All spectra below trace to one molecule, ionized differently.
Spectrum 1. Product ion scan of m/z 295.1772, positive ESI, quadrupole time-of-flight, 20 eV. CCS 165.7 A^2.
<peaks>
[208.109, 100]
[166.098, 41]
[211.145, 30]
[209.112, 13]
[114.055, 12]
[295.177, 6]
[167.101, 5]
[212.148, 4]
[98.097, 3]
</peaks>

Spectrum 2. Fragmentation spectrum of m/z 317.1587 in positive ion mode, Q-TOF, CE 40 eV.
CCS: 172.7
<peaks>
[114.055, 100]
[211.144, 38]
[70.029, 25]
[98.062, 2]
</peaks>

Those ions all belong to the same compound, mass 294.1699 from 295.1772 as [M+H]+; 294.1695 from 317.1587 as [M+Na]+.
- So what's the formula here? C14H22N4O3
- Exercise: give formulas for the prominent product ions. from the [M+H]+ precursor, 211.145 C11H19N2O2+; 208.109 C10H14N3O2+; 166.098 C8H12N3O+; 114.055 C5H8NO2+; 98.097 C6H12N+
- Canonical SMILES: Cc1nc(C2CCCCCN2C(=O)N2CCOCC2)no1
